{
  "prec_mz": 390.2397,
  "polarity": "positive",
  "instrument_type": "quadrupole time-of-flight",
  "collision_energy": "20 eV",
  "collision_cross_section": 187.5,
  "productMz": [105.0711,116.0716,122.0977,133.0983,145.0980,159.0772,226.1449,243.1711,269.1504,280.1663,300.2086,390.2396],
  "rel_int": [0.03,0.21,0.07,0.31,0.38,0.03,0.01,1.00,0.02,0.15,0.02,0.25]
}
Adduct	[M+H]+
Neutral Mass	389.2315
Precursor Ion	C21H32N3O4+
Formula	C21H31N3O4
Rdbe	8
Smiles	COCC(=O)N1CCN(C(=O)NCc2cccc(C)c2)CCC12CCOCC2
